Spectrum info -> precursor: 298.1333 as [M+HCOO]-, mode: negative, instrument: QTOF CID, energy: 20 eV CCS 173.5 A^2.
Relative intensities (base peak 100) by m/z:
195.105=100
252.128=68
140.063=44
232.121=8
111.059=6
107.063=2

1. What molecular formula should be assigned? C11H16FN5O
2. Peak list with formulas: 252.128 C11H15FN5O-; 195.105 C9H12FN4-; 140.063 C6H7FN3-
3. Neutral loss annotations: CH2O2 (formic acid from the adduct) to 252.128
4. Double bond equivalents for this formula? 6
5. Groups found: urea, pyrimidine, aryl fluoride
6. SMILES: CCc1ncnc(N2CC(NC(=O)NC)C2)c1F
